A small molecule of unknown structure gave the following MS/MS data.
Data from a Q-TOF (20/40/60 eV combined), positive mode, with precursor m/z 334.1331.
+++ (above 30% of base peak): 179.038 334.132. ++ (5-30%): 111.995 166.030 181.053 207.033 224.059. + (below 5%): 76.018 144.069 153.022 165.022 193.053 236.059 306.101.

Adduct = [M+H]+
Neutral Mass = 333.1244
Formula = C17H20ClN3O2
Smiles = CCc1nc2ccc(Cl)cn2c1C(=O)NC1CC12CCOCC2
